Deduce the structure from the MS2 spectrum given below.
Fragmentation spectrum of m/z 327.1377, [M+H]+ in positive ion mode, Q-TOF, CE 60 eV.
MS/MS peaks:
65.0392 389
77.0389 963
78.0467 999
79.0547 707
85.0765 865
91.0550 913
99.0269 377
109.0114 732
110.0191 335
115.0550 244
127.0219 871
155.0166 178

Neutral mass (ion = [M+H]+): 327.1377 - 1.0073 = 326.1304 Da.
53 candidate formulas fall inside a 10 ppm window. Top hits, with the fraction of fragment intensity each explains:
C15H22N2O4S +1.2 ppm, 100%
C9H23N6O3PS +4.4 ppm, 97%
C13H19FN6OS -6.4 ppm, 98%
Result: C15H22N2O4S explains the most MS/MS signal at +1.2 ppm, RDBE 6.
My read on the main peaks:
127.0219 C6H7OS+, loss of C9H16N2O3
91.0550 C7H7+, loss of C8H16N2O4S
85.0765 C4H9N2+, loss of C11H14O4S
78.0467 C6H6+, loss of C9H17N2O4S
77.0389 C6H5+, loss of C9H18N2O4S; phenyl
Fragments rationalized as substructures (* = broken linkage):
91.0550 *c1ccc(C)cc1*
85.0765 *N1CCN(*)CC1
Best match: 1-[4-(2-ethoxy-5-methylbenzenesulfonyl)piperazin-1-yl]ethan-1-one (C15H22N2O4S), SMILES CCOc1ccc(C)cc1S(=O)(=O)N1CCN(C(C)=O)CC1
